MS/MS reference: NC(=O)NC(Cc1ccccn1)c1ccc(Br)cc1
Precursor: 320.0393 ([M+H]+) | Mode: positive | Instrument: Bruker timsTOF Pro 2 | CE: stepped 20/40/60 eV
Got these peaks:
94.0657 (5, C6H8N+), 180.0816 (65, C13H10N+), 183.9763 (3, C7H7BrN+), 244.9841 (2), 260.0076 (100, C13H11BrN+), 277.0337 (5, C13H14BrN2+), 303.0130 (6, C14H12BrN2O+), 320.0398 (4, C14H15BrN3O+)
CCS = 166.5
